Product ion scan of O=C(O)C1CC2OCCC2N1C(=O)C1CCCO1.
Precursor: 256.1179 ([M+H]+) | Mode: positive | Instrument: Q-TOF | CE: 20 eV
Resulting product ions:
x 71.0501 | RelativeIntensity 10 | id C4H7O+
x 94.0658 | RelativeIntensity 2 | id C6H8N+
x 112.0765 | RelativeIntensity 81 | id C6H10NO+
x 158.0821 | RelativeIntensity 57 | id C7H12NO3+
x 182.1182 | RelativeIntensity 9 | id C10H16NO2+
x 210.1133 | RelativeIntensity 100 | id C11H16NO3+
x 228.1235 | RelativeIntensity 4 | id C11H18NO4+
x 256.1189 | RelativeIntensity 56 | id C12H18NO5+
CCS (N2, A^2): 151.1
